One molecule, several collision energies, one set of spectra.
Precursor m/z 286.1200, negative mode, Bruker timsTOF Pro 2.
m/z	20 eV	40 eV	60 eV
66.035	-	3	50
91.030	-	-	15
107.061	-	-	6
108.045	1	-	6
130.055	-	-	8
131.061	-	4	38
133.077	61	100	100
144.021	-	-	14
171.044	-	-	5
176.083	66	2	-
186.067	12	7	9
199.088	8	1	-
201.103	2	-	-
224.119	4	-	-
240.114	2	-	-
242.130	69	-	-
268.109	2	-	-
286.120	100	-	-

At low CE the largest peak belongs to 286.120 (C15H16N3O3-); by high CE, 133.077 (C8H9N2-) is largest.
{"adduct": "[M-H]-", "formula": "C15H17N3O3", "smiles": "Cc1nc(C2CC2)ncc1C(=O)NC1CC2(C(=O)O)CC12", "name": "rac-(1R,3S,4S)-3-(2-cyclopropyl-4-methylpyrimidine-5-amido)bicyclo[2.1.0]pentane-1-carboxylic acid"}
